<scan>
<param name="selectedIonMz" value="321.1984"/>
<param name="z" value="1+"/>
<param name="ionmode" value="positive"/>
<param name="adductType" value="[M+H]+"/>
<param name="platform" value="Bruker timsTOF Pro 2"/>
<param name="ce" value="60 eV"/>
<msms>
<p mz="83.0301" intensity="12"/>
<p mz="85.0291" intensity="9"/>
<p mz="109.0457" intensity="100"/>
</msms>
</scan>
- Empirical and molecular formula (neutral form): C18H25FN2O2
- Structure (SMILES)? CCOC1CC1C(=O)NC1CCN(Cc2ccc(F)cc2)CC1
- Which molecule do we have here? 2-ethoxy-N-{1-[(4-fluorophenyl)methyl]piperidin-4-yl}cyclopropane-1-carboxamide
